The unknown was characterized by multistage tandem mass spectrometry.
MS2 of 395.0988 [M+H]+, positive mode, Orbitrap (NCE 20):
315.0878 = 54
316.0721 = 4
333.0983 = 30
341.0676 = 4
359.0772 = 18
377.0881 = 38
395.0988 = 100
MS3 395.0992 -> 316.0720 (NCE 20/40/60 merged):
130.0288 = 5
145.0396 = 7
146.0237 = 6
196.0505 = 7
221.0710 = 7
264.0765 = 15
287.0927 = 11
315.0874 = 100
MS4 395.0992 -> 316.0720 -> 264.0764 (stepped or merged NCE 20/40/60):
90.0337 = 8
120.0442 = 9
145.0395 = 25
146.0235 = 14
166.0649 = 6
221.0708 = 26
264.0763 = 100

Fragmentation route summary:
C19H15N4O6+ -(CH5NO3)-> C18H10N3O3+ -(C3O)-> C15H10N3O2+
{"formula": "C19H14N4O6", "smiles": "O=C(O)c1cc(Nc2ccccc2C(=O)O)nc(Nc2ccccc2C(=O)O)n1"}
